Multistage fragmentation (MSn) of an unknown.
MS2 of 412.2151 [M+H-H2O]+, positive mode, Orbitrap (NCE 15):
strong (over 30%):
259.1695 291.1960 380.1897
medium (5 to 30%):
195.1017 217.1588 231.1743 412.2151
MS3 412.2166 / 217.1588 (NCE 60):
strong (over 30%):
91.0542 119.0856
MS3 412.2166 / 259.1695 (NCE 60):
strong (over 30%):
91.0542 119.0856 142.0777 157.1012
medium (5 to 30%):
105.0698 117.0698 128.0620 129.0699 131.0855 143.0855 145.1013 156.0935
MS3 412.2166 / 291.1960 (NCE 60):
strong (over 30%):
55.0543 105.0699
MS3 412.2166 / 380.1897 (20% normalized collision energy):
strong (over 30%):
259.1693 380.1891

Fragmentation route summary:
C21H34NO5S+, minus C4H11NO3S gives C17H23O2+
C21H34NO5S+, minus C3H7NO2S gives C18H27O3+
C21H34NO5S+, minus CH4O gives C20H30NO4S+
{"formula": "C21H35NO6S", "class": "Phenylpropanoids and polyketides / Macrolides and analogues", "smiles": "COC1C=CC(C)(O)C(SCC(N)C(=O)O)CC(=O)OC(C)C(C)CCC=C1C"}
